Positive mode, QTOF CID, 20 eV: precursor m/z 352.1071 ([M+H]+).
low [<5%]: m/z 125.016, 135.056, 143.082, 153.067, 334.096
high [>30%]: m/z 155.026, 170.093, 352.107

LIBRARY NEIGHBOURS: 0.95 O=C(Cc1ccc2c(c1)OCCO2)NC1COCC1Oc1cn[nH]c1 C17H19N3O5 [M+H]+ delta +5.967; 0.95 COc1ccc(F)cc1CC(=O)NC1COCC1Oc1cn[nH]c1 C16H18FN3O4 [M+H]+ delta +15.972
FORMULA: C16H18ClN3O4
PRECURSOR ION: C16H19ClN3O4+
FRAGMENTS: 170.093 C7H12N3O2+, 155.026 C8H8ClO+
SMILES: COc1cccc(Cl)c1CC(=O)NC1COCC1Oc1cn[nH]c1
